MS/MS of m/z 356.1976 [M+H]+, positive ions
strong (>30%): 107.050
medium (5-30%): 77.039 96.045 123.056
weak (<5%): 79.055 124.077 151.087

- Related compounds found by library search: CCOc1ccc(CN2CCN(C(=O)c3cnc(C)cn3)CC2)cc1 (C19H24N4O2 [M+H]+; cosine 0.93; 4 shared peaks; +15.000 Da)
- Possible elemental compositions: C20H25N3O3 (+2.1 ppm), C19H30ClNO3 (-3.1 ppm), C17H29N3O3S (-7.4 ppm), C13H30N3O6P (+8.7 ppm); 42 CHNOPSFCl formulas within 10 ppm
- Identify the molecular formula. C20H25N3O3
- Formula, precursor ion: C20H26N3O3+
- Predicted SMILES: CCCOc1ccc(CNC(=O)Cn2cnc(C3CCC3)cc2=O)cc1
- Instrument: Bruker timsTOF Pro 2
- Which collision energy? 60 eV
- CCS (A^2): 202.0
